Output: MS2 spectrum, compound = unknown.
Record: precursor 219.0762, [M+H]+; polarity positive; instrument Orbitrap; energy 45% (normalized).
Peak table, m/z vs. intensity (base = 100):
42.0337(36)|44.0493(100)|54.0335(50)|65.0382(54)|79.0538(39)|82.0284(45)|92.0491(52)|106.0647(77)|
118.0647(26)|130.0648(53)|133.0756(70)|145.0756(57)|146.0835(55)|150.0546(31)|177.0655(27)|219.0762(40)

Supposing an [M+H]+ ion, M works out to 219.0762 - 1.0073 = 218.0689 Da.
Note: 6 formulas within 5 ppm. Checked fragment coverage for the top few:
C9H12F2N2S 0.0 ppm, 72%
C11H10N2O3 -1.0 ppm, 100%
C6H11ClN6O +2.9 ppm, 52%
C6H10F4N2O2 +5.0 ppm, 18%
Peak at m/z 82.0284: consistent with C4H4NO+ from C11H10N2O3, impossible for C9H12F2N2S.
C11H10N2O3 is favoured by the fragmentation data (-1.0 ppm; RDBE 8).
Candidate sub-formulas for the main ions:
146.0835 C9H10N2+, loss of C2HO3
145.0756 C9H9N2+, loss of C2H2O3
133.0756 C8H9N2+, loss of C3H2O3
106.0647 C7H8N+, loss of C4H3NO3
44.0493 C2H6N+, loss of C9H5NO3
Confirmed: CC1=NN(c2ccc(C(=O)O)cc2)C(=O)C1 (C11H10N2O3).
